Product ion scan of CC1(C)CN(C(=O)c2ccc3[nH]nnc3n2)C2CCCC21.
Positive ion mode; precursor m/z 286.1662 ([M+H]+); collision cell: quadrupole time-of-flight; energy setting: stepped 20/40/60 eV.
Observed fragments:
intense, above 30% of base peak:
119.024, 119.036 [C5H3N4+], 176.057 [C7H6N5O+], 258.161, 286.167 [C15H20N5O+]
moderate, 5-30%:
81.071 [C6H9+], 91.029, 93.045, 105.046, 109.102 [C8H13+], 138.128 [C9H16N+], 140.144 [C9H18N+], 147.031 [C6H3N4O+], 148.051
faint, below 5%:
123.117 [C9H15+], 150.128 [C10H16N+]
Ion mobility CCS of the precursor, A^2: 168.0
